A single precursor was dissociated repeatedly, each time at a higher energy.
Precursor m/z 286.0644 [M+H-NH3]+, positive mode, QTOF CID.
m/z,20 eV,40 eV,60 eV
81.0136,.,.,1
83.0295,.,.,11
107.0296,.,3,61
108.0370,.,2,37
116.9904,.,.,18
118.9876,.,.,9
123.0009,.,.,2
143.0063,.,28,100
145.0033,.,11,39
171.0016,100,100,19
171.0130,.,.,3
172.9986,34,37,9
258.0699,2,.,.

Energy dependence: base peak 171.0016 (C8H5ClFO+) at low CE -> 143.0063 (C7H5ClF+) at high CE.
{"formula": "C13H16ClFN2O3", "smiles": "COCCN(CC(N)=O)C(=O)c1cc(C)c(F)cc1Cl", "name": "2-[1-(2-chloro-4-fluoro-5-methylphenyl)-N-(2-methoxyethyl)formamido]acetamide"}
